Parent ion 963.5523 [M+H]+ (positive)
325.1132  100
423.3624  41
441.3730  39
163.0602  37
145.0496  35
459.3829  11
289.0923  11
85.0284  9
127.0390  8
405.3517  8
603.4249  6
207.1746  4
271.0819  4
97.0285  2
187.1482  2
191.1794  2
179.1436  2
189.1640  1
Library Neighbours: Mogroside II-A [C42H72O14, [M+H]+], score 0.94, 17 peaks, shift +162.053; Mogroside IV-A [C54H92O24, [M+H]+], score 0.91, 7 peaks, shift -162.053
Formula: C48H82O19
Class: Lipids and lipid-like molecules / Steroids and steroid derivatives
Smiles: CC(CCC(OC1OC(COC2OC(CO)C(O)C(O)C2O)C(O)C(O)C1OC1OC(CO)C(O)C(O)C1O)C(C)(C)O)C1CCC2(C)C3CC=C4C(CCC(O)C4(C)C)C3(C)C(O)CC12C
Name: Mogroside III A1
Instrument: Orbitrap ID-X
Collision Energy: 15% (normalized)
